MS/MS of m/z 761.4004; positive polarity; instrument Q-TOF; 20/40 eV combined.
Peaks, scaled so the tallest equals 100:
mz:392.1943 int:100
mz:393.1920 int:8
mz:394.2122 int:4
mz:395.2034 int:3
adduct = [2M+Na]+
formula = C21H27N3O3
fragments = 392.1943 C21H27N3NaO3+
